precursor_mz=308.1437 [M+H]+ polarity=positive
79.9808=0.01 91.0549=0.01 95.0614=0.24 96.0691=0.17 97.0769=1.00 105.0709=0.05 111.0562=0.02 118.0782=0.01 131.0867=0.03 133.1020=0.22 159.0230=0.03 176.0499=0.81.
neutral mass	307.1354
formula	C15H21N3O2S
fragments	133.1020 C10H13+, 131.0867 C10H11+, 105.0709 C8H9+, 97.0769 C5H9N2+, 96.0691 C5H8N2+, 95.0614 C5H7N2+
name	N-[1-(2,3-dimethylphenyl)ethyl]-1,4-dimethyl-1H-pyrazole-5-sulfonamide
smiles	Cc1cccc(C(C)NS(=O)(=O)c2c(C)cnn2C)c1C
instrument	Bruker timsTOF Pro 2
collision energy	40 eV
ccs	166.0
